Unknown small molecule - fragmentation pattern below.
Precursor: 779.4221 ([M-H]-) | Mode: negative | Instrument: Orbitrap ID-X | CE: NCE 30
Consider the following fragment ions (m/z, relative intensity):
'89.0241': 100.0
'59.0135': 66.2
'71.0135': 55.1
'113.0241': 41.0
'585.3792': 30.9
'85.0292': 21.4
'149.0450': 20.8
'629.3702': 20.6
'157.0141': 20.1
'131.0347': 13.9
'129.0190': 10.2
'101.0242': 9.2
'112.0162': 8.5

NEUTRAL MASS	780.4296
PRECURSOR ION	C41H63O14-
FRAGMENTS	629.3702 C36H53O9-, 585.3792 C35H53O7-, 149.0450 C5H9O5-, 113.0241 C5H5O3-, 89.0241 C3H5O3-, 85.0292 C4H5O2-, 71.0135 C3H3O2-, 59.0135 C2H3O2-
DIAGNOSTIC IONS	113.0241 = hexuronic-acid or hexose ring fragment; 59.0135 = acetate or sugar cross-ring ion
FORMULA	C41H64O14
RDBE	10
GROUPS	carboxylic acid, alcohol, glycoside
SMILES	CC1(C)CCC2(C(=O)O)CCC3(C)C(=CCC4C5(C)CCC(OC6OC(C(=O)O)C(OC7OCC(O)C(O)C7O)C(O)C6O)C(C)(C)C5CCC43C)C2C1O
